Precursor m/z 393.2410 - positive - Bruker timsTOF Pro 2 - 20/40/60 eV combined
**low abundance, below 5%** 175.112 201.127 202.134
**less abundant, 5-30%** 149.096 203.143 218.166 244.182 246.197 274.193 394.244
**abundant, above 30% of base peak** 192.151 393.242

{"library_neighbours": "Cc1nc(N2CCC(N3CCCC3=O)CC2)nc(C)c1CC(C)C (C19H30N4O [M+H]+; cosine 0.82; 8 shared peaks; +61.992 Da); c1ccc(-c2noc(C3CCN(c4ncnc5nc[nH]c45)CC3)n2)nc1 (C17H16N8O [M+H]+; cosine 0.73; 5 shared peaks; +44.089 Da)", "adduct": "[M+H]+", "formula": "C22H28N6O", "smiles": "Cc1nc(N2CCC(c3nc(-c4ccccn4)no3)CC2)nc(C)c1CC(C)C", "name": "4,6-dimethyl-5-(2-methylpropyl)-2-{4-[3-(pyridin-2-yl)-1,2,4-oxadiazol-5-yl]piperidin-1-yl}pyrimidine"}
